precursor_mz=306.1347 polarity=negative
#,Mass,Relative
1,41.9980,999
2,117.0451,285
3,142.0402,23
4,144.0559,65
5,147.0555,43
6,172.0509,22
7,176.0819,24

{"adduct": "[M-H]-", "formula": "C17H17N5O", "groups": "amide, benzene ring, imidazole, pyrimidine", "smiles": "Cc1cc(C(=O)NCc2nc3ccccc3[nH]2)nc(C2CC2)n1", "instrument": "Orbitrap ID-X", "collision_energy": "60% (normalized)"}
